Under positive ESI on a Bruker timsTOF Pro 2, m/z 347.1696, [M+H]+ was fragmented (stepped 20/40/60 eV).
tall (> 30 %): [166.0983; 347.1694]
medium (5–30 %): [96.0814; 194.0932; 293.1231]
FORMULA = C15H21F3N4O2
SMILES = O=C(Cn1nc2n(c1=O)CCCCC2)N(CC(F)(F)F)C1CCC1
